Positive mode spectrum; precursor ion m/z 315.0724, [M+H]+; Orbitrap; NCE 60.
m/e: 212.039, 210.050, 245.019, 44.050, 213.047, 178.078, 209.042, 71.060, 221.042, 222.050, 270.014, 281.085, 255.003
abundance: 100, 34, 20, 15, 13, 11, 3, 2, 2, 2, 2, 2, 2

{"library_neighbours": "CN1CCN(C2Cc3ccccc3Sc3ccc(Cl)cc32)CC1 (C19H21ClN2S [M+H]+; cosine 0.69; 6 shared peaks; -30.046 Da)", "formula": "C17H15ClN2S", "precursor_ion": "C17H16ClN2S+", "smiles": "Clc1ccc2c(c1)C(C1=NCCN1)c1ccccc1CS2"}
